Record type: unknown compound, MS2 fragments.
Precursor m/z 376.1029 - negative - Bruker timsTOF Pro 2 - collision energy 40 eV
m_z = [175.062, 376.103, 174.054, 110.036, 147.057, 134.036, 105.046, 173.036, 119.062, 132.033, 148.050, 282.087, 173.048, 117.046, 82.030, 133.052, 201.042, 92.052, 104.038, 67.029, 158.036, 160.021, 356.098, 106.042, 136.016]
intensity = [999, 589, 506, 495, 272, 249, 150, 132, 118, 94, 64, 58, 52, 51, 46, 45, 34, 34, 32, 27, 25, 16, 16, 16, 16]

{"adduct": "[M-H]-", "precursor_ion": "C17H13F3N5O2-", "fragments": "282.087 C13H11F3N3O-; 201.042 C9H5N4O2-; 175.062 C8H7N4O-; 174.054 C8H7F3N-; 133.052 C6H5N4-", "formula": "C17H14F3N5O2", "rdbe": "12", "smiles": "Cc1ccc(NC(=O)c2cnn(-c3ccc(=O)[nH]n3)c2C)cc1C(F)(F)F"}
